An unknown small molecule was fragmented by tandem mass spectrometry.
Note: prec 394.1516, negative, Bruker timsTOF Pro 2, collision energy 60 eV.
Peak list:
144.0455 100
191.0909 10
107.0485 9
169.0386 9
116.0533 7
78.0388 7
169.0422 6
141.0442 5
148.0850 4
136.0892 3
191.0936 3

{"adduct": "[M+HCOO]-", "formula": "C19H19N5O2", "groups": "amide; aniline nitrogen; benzene ring; pyridine", "smiles": "CCNc1cc2c(nn1)CCN(C(=O)c1cc3ccccc3[nH]c1=O)C2", "name": "3-[3-(ethylamino)-5H,6H,7H,8H-pyrido[4,3-c]pyridazine-6-carbonyl]-1,2-dihydroquinolin-2-one"}
